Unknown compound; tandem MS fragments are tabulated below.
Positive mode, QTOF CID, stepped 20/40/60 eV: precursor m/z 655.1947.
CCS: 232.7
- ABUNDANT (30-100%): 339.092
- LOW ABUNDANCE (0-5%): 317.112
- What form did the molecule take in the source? [2M+Na]+
- What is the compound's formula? C17H14F2N2O2
- Deduced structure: O=C1CCN(C(=O)Cc2cccc(F)c2)c2ccc(F)cc2N1
